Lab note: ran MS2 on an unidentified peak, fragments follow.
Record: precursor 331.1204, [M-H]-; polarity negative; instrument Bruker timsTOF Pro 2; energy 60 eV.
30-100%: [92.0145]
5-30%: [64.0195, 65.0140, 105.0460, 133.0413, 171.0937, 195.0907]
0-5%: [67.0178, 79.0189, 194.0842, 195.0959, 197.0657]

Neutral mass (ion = [M-H]-): 331.1204 + 1.0073 = 332.1277 Da.
formula_candidates=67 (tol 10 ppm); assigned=C19H16N4O2; error=+1.1 ppm; rdbe=14
Main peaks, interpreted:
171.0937 C11H11N2-, loss of C8H4N2O2
133.0413 C7H5N2O-, loss of C12H10N2O
105.0460 C6H5N2-, loss of C13H10N2O2
65.0140 C3HN2-, loss of C16H14N2O2
Parts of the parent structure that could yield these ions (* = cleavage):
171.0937 *Nc1ccc2nc(C)cc(C)c2c1
133.0413 *c1cc(-c2ccco2)[nH]n1
65.0140 *c1cc(*)[nH]n1
Confirmed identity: N-(2,4-dimethylquinolin-6-yl)-5-(furan-2-yl)-1H-pyrazole-3-carboxamide, C19H16N4O2, Cc1cc(C)c2cc(NC(=O)c3cc(-c4ccco4)[nH]n3)ccc2n1
Isomeric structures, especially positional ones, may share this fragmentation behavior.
